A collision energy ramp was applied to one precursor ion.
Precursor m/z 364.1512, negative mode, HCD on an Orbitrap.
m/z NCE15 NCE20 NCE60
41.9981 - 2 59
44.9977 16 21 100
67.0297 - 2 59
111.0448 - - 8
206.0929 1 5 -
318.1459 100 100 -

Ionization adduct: [M+HCOO]-
Peak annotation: 318.1459 C16H20N3O4-, 67.0297 C3H3N2-, 41.9981 CNO-
Best-fit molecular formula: C16H21N3O4
Report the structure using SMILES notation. o1c(COC)ccc1C(=O)NC1CC(Cn2ccnc2)CC1O
